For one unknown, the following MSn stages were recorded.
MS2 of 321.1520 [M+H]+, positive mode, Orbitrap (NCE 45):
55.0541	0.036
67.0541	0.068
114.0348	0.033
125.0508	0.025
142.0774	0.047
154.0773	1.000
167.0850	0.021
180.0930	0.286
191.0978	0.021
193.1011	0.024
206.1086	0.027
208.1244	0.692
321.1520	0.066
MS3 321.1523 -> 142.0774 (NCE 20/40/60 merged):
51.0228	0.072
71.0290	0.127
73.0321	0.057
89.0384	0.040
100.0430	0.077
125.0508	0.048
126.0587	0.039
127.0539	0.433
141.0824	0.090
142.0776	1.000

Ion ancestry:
C16H19F2N4O+ -(C10H10FNO)-> C6H9FN3+
Formula: C16H18F2N4O
Smiles: CCc1ncnc(N2CCC(COc3ccc(F)cn3)C2)c1F
